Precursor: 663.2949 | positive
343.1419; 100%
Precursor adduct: [2M+Na]+. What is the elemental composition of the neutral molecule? C20H20N2O2. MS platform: Bruker timsTOF Pro 2. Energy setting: 20/40/60 eV combined. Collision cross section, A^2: 242.4.
